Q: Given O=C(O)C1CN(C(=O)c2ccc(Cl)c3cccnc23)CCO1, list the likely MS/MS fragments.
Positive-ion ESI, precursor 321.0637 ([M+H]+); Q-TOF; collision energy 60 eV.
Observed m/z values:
99.0223 (2), 126.0339 (33, C9H4N+), 127.0420 (42, C9H5N+), 135.0004 (3), 154.0398 (6), 162.0107 (100, C9H5ClN+), 190.0058 (28, C10H5ClNO+)
Collision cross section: 165.2
